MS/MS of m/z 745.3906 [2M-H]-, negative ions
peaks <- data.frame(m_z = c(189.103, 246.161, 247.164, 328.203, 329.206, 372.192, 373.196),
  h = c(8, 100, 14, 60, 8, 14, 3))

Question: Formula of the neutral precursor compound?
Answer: C20H27N3O4
Question: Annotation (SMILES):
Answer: O=C(CN1CCCCCC1)Nc1cccc(NC(=O)C2(C(=O)O)CCC2)c1
Question: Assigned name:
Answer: 1-({3-[2-(azepan-1-yl)acetamido]phenyl}carbamoyl)cyclobutane-1-carboxylic acid
Question: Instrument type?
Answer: Bruker timsTOF Pro 2
Question: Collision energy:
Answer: 40 eV
Question: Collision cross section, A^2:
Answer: 277.0
